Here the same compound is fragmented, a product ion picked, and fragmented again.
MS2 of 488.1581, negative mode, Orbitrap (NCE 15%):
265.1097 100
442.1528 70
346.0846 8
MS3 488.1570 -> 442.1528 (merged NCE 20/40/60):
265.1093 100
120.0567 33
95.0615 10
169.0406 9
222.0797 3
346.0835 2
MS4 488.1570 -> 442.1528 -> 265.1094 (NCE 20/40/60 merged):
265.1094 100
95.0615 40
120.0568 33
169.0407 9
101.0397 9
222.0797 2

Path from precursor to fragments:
C25H22N5O6- -(CH2O2)-> C24H20N5O4- -(C9H7NO3)-> C15H13N4O-
{"adduct": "[M+HCOO]-", "formula": "C24H21N5O4", "smiles": "Cc1cc(C)n(-c2nc(-c3ccccc3)cc(=O)n2CC(=O)Nc2ccc3c(c2)OCO3)n1"}
